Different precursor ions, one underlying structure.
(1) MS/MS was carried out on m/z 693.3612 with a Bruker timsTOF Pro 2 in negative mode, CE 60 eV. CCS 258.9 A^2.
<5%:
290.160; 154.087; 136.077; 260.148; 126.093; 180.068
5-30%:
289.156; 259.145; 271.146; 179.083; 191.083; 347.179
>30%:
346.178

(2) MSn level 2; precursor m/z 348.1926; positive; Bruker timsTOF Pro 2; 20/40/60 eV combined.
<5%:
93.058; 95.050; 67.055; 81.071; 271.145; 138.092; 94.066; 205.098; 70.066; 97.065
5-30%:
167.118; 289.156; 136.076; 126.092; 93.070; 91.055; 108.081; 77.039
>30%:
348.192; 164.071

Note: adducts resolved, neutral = 347.1842 from 693.3612 as [2M-H]-, 347.1853 from 348.1926 as [M+H]+.
1. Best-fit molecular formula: C18H25N3O4
2. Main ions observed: from the [M+H]+ precursor, 289.156 C16H21N2O3+; 167.118 C9H15N2O+; 164.071 C9H10NO2+; 136.076 C8H10NO+; 126.092 C7H12NO+
3. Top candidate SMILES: Oc1cc(C(=O)N2CC3COCCC3(C(=O)NC)C2)cc(C(C)C)n1
